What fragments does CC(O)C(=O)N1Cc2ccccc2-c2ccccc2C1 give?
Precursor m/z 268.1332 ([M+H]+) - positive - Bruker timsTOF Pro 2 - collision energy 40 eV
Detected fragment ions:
m/z (Th)|I|ion
152.0627|8.2|C12H8+
165.0705|17.6|C13H9+
167.0858|39.9|C13H11+
177.0706|3.3|C14H9+
178.0781|70.0|C14H10+
179.0858|100.0|C14H11+
193.1006|8.1|
194.0972|15.0|C14H12N+
222.1282|4.6|C16H16N+
